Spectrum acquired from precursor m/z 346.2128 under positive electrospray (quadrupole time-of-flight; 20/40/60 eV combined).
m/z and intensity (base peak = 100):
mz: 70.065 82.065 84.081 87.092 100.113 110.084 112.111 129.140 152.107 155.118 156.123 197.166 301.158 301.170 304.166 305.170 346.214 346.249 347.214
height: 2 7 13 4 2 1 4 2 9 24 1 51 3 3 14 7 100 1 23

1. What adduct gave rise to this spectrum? [M+H]+
2. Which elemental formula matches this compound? C19H27N3O3
3. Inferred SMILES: COc1cc(C#N)ccc1OCCCC(=O)N1CC(C)C(N(C)C)C1
